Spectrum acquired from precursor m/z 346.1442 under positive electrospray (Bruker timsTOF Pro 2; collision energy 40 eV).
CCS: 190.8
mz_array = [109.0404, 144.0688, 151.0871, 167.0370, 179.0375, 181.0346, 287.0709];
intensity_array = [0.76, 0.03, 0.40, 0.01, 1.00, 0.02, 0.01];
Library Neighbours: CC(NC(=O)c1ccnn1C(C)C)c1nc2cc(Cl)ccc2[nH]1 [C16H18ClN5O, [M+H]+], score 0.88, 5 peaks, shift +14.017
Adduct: [M+H]+
Candidate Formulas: C12H17F2N7O3 (+2.4 ppm), C17H20ClN5O (+3.7 ppm), C12H25F2N3O2S2 (+3.8 ppm), C11H25ClFN5O2S (-9.4 ppm); 62 CHNOPSFCl formulas within 10 ppm
Formula: C17H20ClN5O
Fragments: 179.0375 C9H8ClN2+; 151.0871 C8H11N2O+; 109.0404 C5H5N2O+
Smiles: c1(C)cc(C(=O)NCc2nc3cc(Cl)ccc3n2C)nn1C(C)C
